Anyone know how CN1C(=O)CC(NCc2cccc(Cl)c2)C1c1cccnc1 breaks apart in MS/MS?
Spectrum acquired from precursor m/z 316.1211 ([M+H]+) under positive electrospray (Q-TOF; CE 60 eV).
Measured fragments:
tall (30-100%) at m/z 94.065 125.015.
medium (5-30%) at m/z 80.050 89.039 92.050 99.000.
short (0-5%) at m/z 65.039 107.060 108.068 118.064 121.076 123.091.
